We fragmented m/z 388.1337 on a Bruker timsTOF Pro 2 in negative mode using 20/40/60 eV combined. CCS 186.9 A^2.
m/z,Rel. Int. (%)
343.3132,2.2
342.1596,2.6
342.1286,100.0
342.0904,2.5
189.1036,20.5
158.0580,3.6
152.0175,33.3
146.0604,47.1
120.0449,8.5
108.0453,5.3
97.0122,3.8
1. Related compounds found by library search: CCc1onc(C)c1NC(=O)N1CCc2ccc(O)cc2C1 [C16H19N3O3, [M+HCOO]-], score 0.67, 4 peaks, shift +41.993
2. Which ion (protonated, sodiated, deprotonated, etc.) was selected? [M+HCOO]-
3. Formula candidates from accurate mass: C18H21N3O2S (+0.1 ppm), C15H25ClF3NS (+1.9 ppm), C18H18FN3O3 (+6.6 ppm), C10H17F4N7O2 (-7.3 ppm); 58 CHNOPSFCl formulas within 10 ppm
4. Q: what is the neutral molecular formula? C18H21N3O2S
5. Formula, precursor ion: C19H22N3O4S-
6. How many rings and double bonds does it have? 10
7. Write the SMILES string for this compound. n12c(cccc1=O)C1CC(CN(C(=O)NCc3cscc3C)C1)C2
